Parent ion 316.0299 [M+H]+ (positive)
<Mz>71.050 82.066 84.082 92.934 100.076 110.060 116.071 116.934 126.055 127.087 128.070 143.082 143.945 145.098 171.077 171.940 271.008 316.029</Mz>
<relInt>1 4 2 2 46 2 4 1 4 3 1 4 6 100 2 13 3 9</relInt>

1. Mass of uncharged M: 315.0219
2. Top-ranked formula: C11H14BrN3O3
3. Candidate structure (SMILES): NC(=O)C1(O)CCCN(C(=O)c2cc(Br)c[nH]2)C1
4. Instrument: Bruker timsTOF Pro 2
5. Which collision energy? stepped 20/40/60 eV
6. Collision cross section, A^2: 160.8
